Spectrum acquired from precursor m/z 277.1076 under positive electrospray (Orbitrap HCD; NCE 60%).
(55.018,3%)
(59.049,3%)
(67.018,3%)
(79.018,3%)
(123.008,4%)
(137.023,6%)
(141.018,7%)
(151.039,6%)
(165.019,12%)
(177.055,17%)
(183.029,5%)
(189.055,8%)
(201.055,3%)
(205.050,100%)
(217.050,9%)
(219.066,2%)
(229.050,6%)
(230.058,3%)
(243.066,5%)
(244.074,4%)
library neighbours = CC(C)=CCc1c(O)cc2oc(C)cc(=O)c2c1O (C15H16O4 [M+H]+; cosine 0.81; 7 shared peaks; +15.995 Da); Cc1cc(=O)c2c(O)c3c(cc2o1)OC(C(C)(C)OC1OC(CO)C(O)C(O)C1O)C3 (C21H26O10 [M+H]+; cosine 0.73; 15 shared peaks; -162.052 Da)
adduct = [M+H]+
neutral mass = 276.0998
formula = C15H16O5
fragments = 244.074 C14H12O4+, 243.066 C14H11O4+, 229.050 C13H9O4+, 217.050 C12H9O4+, 205.050 C11H9O4+, 189.055 C11H9O3+, 177.055 C10H9O3+, 55.018 C3H3O+
class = 1-benzopyrans
np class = Polyketides > Chromanes > Chromones
smiles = Cc1cc(=O)c2c(O)c3c(cc2o1)OC(C(C)(C)O)C3
name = Visammiol
main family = Apiaceae
